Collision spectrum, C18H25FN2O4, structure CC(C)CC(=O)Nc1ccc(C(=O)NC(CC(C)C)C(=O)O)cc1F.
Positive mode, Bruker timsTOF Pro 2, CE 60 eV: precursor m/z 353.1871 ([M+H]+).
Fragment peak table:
Peak m/z,RA
83.0282,6
90.0342,18
110.0409,79
138.0358,100
